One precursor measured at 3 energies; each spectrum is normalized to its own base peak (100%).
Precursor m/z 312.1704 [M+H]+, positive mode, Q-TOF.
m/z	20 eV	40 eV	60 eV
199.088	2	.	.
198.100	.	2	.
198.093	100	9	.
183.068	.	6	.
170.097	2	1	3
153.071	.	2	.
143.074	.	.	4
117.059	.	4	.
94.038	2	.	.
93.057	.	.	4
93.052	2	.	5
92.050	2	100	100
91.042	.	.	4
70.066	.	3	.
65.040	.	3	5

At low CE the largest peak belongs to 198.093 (C13H12NO+); by high CE, 92.050 (C6H6N+) is largest.
{"fragments": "198.093 C13H12NO+, 92.050 C6H6N+", "formula": "C18H21N3O2", "smiles": "C(c1ccc(OCc2ccccn2)cc1)N1CCCC1C(N)=O"}
